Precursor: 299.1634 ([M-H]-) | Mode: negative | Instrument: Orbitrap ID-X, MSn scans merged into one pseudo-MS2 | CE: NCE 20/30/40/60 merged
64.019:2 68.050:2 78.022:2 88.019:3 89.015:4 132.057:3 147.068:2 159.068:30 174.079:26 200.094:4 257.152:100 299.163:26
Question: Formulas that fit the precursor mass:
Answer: C14H24F4O2 (-1.9 ppm), C17H23F3O (+1.9 ppm), C15H20N6O (+2.7 ppm), C11H25FN2O6 (+3.4 ppm), C9H22F2N6O3 (-4.9 ppm); 10 CHNOPSFCl formulas within 5 ppm
Question: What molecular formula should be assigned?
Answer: C15H20N6O
Question: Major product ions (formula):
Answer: 257.152 C13H17N6-; 200.094 C10H10N5-; 174.079 C8H8N5-; 159.068 C8H7N4-
Question: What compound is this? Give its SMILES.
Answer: CC(=O)N1CCC(Nc2ccc3nnc(C4CC4)n3n2)CC1
